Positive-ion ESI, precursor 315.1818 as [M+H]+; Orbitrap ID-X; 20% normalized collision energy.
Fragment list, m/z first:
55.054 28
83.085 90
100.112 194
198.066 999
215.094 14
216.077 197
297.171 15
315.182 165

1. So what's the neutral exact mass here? 314.1743
2. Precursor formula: C17H23N4O2+
3. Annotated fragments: 198.066 C11H8N3O+; 100.112 C6H14N+; 83.085 C6H11+
4. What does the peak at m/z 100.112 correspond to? C6H14N+
5. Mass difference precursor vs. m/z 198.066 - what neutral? C6H15NO
6. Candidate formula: C17H22N4O2
7. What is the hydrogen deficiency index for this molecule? 9
8. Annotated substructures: amide, alcohol, aniline nitrogen, benzene ring, pyrimidine
9. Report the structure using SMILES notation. CCC(C)C(CO)NC(=O)c1cccc(Nc2ncccn2)c1
